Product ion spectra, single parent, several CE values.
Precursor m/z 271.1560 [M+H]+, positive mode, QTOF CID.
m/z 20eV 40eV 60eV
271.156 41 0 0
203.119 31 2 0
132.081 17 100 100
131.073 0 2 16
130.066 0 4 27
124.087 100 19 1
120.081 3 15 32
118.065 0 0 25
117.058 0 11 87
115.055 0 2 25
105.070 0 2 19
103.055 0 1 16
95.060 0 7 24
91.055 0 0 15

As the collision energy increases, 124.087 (C6H10N3+) gives way to 132.081 (C9H10N+) as the dominant ion.
Fragments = 203.119 C12H15N2O+, 132.081 C9H10N+, 131.073 C9H9N+, 130.066 C9H8N+, 124.087 C6H10N3+, 120.081 C8H10N+, 118.065 C8H8N+, 117.058 C8H7N+
Formula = C15H18N4O
Smiles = O=C(CNCCn1cccn1)N1CCc2ccccc21
